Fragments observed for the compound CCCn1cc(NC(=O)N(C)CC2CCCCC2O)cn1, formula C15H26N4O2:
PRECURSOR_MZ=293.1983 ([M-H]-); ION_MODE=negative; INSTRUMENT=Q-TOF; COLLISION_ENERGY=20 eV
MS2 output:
97.0652   2,
107.0131   4,
108.0214   11,
123.0567   6,
124.0883   10,
140.1081   26,
142.1239   84,
150.0674   85,
181.1092   3,
293.1987   100
